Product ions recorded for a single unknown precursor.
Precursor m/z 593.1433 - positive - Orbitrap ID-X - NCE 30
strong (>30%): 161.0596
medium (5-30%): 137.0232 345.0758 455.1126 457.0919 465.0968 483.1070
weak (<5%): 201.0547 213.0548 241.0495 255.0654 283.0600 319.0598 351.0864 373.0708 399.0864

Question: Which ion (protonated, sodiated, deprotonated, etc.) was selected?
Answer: [M+H]+
Question: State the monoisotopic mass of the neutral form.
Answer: 592.1369
Question: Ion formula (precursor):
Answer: C34H25O10+
Question: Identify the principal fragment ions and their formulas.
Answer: 483.1070 C28H19O8+, 465.0968 C28H17O7+, 457.0919 C26H17O8+, 455.1126 C27H19O7+, 399.0864 C24H15O6+, 345.0758 C21H13O5+, 161.0596 C10H9O2+, 137.0232 C7H5O3+
Question: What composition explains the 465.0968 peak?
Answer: C28H17O7+
Question: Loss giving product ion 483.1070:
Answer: C6H6O2
Question: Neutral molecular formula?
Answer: C34H24O10
Question: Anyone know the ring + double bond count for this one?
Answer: 23
Question: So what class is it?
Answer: Phenylpropanoids and polyketides > 2-arylbenzofuran flavonoids
Question: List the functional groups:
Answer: ketone; phenol; benzene ring; furan; epoxide
Question: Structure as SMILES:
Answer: CC12CC(c3ccc(O)cc3O1)C13OC1(c1ccc(O)cc1O)Oc1cc(-c4cc5ccc(O)cc5o4)cc(O)c1C3C2=O
Question: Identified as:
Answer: Mulberrofuran q
Question: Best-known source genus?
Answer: Morus
